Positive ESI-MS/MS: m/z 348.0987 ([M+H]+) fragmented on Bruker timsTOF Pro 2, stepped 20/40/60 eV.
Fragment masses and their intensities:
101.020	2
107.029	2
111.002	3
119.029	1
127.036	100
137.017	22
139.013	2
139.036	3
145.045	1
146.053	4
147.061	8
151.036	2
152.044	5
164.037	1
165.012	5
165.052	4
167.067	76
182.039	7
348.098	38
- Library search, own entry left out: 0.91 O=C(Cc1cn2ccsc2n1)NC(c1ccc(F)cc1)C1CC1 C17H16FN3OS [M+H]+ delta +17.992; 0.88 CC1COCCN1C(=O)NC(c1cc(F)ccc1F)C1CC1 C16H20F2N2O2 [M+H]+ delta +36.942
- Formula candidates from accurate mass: C10H22ClN3O6S (-1.0 ppm), C17H15F2N3OS (+3.0 ppm), C16H23ClFNS2 (-8.7 ppm), C24H13NO2 (-9.2 ppm); 88 CHNOPSFCl formulas within 10 ppm
- What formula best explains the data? C17H15F2N3OS
- The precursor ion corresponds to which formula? C17H16F2N3OS+
- Peak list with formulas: 167.067 C10H9F2+, 147.061 C10H8F+, 127.036 C7H5F2+
- What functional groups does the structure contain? amide; benzene ring; imidazole; thiazole; aryl fluoride
- Give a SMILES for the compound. C1CC1C(NC(=O)Cc1cn2ccsc2n1)c1cc(F)ccc1F
